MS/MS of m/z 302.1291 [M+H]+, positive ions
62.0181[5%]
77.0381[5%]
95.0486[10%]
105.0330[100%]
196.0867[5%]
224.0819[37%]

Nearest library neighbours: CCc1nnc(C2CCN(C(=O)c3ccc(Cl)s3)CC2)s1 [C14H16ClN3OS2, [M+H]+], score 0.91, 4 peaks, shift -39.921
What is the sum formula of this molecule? C19H15N3O
Which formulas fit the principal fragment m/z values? 224.0819 C13H10N3O+, 196.0867 C12H10N3+, 105.0330 C7H5O+, 77.0381 C6H5+
Neutral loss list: C6H6 (benzene) to 224.0819
Best-matching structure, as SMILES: Cc1c(C#N)c(N)c(C(=O)c2ccccc2)n1-c1ccccc1
Which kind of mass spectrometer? Orbitrap ID-X
Which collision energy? NCE 45%
